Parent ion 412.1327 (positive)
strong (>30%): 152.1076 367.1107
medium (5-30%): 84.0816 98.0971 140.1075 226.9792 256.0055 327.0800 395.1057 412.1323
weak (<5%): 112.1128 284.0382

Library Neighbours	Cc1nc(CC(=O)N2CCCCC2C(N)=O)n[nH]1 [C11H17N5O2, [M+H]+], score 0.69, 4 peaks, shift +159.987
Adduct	[M+H]+
Formula	C16H21F4N3O3S
Precursor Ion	C16H22F4N3O3S+
Diagnostic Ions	84.0816 = tetrahydropyridinium (piperidine type)
Smiles	NC(=O)C1CCCN(CCCNS(=O)(=O)c2ccc(F)c(C(F)(F)F)c2)C1
Instrument	Bruker timsTOF Pro 2
Collision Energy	40 eV
Ccs	185.4
